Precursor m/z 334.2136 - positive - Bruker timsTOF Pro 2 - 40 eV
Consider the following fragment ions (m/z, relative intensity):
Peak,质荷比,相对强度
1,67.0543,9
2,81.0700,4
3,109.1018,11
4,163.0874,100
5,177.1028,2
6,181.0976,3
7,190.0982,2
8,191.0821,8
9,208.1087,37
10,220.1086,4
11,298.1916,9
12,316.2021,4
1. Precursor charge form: [M+H]+
2. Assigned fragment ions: 298.1916 C18H24N3O+, 220.1086 C11H14N3O2+, 208.1087 C10H14N3O2+, 191.0821 C10H11N2O2+, 163.0874 C9H11N2O+, 109.1018 C8H13+, 81.0700 C6H9+, 67.0543 C5H7+
3. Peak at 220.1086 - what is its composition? C11H14N3O2+
4. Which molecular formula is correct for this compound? C18H27N3O3
5. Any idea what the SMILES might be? O=C(NCC1(O)CCCCCC1)c1cc(N2CCOCC2)ccn1
